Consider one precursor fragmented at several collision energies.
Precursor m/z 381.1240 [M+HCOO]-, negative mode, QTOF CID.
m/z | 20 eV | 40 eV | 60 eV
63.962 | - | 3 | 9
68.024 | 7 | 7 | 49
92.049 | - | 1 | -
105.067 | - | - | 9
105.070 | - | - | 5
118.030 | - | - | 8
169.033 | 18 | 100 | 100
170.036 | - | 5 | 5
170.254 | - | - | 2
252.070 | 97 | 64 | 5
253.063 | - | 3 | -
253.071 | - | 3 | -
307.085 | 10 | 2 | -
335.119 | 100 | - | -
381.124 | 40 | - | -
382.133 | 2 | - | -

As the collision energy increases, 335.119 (C15H19N4O3S-) gives way to 169.033 (C8H9O2S-) as the dominant ion.
Formula: C15H20N4O3S
Smiles: O=S(=O)(c1cccc(CC)c1)N1CCC(O)(Cn2ccnn2)C1
Name: 1-(3-ethylbenzenesulfonyl)-3-[(1H-1,2,3-triazol-1-yl)methyl]pyrrolidin-3-ol
